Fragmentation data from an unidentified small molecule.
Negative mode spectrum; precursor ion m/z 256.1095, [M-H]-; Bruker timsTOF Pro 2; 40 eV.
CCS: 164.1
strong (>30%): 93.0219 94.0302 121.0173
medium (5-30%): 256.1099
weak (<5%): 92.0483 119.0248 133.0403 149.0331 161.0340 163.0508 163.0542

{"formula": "C14H15N3O2", "smiles": "CC1c2cccn2CCN1C(=O)c1ccc(O)nc1"}
